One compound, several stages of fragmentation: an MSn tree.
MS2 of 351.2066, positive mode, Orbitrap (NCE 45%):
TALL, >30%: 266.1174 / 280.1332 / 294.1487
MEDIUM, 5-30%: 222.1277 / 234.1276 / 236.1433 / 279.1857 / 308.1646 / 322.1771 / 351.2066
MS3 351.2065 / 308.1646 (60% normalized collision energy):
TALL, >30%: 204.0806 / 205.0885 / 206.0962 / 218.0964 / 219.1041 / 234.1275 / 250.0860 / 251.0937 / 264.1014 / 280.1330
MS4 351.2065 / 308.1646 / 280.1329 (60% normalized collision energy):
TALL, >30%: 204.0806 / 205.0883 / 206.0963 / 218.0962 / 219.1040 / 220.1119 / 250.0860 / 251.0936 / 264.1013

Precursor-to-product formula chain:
C22H27N2O2+, minus C2H5N gives C20H22NO2+, minus C2H4 gives C18H18NO2+
Adduct: [M+H]+
Formula: C22H26N2O2
Class: Eburnan-type alkaloids
Np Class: Alkaloids; Tryptophan alkaloids; Aspidosperma type
Smiles: CCOC(=O)C1=CC2(CC)CCCN3CCc4c(n1c1ccccc41)C32
Name: vinpocetine
Reported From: Catharanthus roseus
